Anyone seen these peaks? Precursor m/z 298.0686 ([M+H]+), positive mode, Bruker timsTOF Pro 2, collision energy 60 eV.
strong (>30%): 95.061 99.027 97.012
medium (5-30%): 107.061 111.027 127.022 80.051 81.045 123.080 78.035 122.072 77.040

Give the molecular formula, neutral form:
C12H15N3O2S2
Write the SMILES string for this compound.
Cc1cc(C)nc(NS(=O)(=O)c2cc(C)c(C)s2)n1
